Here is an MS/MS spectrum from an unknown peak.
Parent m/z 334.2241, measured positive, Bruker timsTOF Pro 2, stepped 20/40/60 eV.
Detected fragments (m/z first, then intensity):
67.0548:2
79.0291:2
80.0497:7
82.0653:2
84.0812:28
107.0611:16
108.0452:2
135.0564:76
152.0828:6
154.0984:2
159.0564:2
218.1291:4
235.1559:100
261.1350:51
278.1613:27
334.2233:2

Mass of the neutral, [M+H]+ basis: 334.2241 - 1.0073 = 333.2168 Da
With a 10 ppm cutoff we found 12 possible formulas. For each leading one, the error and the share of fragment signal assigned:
C17H27N5O2 +1.0 ppm, 100%
C12H28ClN9 +3.6 ppm, 94%
C15H32N3O3P -3.9 ppm, 91%
m/z 154.0984 fits C7H12N3O+ from C17H27N5O2 but has no sub-formula in C12H28ClN9.
Formula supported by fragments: C17H27N5O2, +1.0 ppm, RDBE 7.
Main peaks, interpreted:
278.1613 C13H20N5O2+, loss of butene (C4H8)
261.1350 C13H17N4O2+, loss of C4H11N
235.1559 C12H19N4O+, loss of C5H9NO
218.1291 C12H16N3O+, loss of C5H12N2O
152.0828 C7H10N3O+, loss of C10H18N2O
135.0564 C7H7N2O+, loss of C10H21N3O
107.0611 C6H7N2+, loss of C11H21N3O2
84.0812 C5H10N+, loss of C12H18N4O2; tetrahydropyridinium (piperidine type)
80.0497 C5H6N+, loss of C12H22N4O2
The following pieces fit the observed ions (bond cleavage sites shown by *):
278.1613 *NC(=O)N1CCC(NC(=O)c2cncnc2CC)CC1
261.1350 *C(=O)N1CCC(NC(=O)c2cncnc2CC)CC1
235.1559 *N1CCC(NC(=O)c2cncnc2CC)CC1
218.1291 *CCC(CC*)NC(=O)c1cncnc1CC
The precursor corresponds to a C17H27N5O2 species with structure CCc1ncncc1C(=O)NC1CCN(C(=O)NC(C)(C)C)CC1.
